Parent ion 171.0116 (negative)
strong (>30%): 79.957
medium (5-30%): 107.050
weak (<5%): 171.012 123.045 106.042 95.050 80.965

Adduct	[M-H]-
Neutral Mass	172.0194
Candidate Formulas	C7H8O3S (-3.1 ppm), C4H6F2O5 (+3.2 ppm), C5H2F2N4O (-4.6 ppm); 4 CHNOPSFCl formulas within 5 ppm
Formula	C7H8O3S
Fragments	79.957 O3S-
Class	Benzenesulfonic acids and derivatives
Name	P-toluenesulfonic acid
Smiles	Cc1ccc(S(=O)(=O)O)cc1
Instrument	Orbitrap ID-X
Collision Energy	NCE 60%
